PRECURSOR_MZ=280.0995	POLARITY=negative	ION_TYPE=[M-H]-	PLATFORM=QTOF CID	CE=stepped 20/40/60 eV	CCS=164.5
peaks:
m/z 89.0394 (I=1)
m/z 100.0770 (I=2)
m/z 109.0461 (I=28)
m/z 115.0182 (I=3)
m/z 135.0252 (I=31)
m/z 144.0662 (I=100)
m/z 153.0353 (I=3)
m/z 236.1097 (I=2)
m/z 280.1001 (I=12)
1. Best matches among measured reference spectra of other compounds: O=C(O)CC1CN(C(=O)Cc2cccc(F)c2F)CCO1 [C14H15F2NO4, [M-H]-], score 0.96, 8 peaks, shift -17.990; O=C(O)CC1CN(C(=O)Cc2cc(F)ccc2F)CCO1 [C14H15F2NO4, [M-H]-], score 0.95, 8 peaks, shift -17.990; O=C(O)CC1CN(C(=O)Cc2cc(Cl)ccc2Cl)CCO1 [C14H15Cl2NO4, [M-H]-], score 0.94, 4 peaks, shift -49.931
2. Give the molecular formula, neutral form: C14H16FNO4
3. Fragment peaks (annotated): 144.0662 C6H10NO3-; 135.0252 C8H4FO-; 115.0182 C8H3O-; 109.0461 C7H6F-
4. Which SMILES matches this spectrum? O=C(O)CC1CN(C(=O)Cc2cccc(F)c2)CCO1
5. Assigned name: 2-{4-[2-(3-fluorophenyl)acetyl]morpholin-2-yl}acetic acid
